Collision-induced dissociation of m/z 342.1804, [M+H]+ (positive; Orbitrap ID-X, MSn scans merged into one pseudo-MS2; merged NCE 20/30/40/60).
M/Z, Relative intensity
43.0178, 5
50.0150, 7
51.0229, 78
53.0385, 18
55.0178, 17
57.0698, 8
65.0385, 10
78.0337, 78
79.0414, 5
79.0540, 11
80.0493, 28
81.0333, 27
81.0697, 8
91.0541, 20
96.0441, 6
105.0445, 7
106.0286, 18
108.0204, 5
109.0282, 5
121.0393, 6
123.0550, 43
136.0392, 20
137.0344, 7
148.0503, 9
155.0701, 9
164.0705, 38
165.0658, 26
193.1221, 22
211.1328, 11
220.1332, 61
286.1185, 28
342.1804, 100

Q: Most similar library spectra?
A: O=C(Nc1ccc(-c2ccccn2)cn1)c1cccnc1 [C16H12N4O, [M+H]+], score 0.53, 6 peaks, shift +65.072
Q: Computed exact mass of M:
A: 341.1739
Q: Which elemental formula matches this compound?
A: C19H23N3O3
Q: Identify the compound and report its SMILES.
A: CCCCOc1ccc(C=NNC(=O)c2cccnc2)cc1OCC
